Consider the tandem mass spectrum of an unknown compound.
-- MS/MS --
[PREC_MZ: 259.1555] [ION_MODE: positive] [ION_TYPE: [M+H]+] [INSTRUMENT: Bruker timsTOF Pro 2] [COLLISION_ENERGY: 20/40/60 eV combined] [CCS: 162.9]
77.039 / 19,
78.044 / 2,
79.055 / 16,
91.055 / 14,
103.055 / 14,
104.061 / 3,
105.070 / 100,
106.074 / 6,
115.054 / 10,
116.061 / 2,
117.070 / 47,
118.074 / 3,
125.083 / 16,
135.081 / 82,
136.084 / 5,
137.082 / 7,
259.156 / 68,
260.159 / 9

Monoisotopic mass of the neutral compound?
258.1481
Which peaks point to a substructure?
91.055 = benzyl/tropylium, 77.039 = phenyl
Empirical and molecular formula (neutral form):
C14H18N4O
Rings/DBs:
8
Detected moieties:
alcohol; aniline nitrogen; benzene ring
Output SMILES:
Cc1nnc(NCc2ccc(CCO)cc2)nc1C
